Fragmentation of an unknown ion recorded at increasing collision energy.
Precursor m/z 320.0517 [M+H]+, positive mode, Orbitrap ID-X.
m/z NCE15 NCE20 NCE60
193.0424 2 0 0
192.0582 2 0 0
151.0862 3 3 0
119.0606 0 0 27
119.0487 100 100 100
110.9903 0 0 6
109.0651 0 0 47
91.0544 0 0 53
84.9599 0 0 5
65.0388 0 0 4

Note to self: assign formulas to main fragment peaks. 119.0606 C7H7N2+, 119.0487 C8H7O+, 91.0544 C7H7+. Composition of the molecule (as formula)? C14H13N3O2S2. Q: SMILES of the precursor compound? Cc1cccc(C(=O)NNC(=S)NC(=O)c2cccs2)c1.
